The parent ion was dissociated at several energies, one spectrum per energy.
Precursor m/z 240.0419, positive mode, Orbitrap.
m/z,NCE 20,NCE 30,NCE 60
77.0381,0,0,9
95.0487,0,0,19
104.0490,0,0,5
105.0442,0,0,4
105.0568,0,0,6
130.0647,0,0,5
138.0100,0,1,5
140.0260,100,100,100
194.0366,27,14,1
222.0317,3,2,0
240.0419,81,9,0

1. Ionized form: [M+H]+
2. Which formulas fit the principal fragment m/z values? 194.0366 C10H9ClNO+, 140.0260 C7H7ClN+
3. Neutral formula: C11H10ClNO3
4. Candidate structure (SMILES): O=C(O)C1CC(=O)N(c2ccccc2Cl)C1
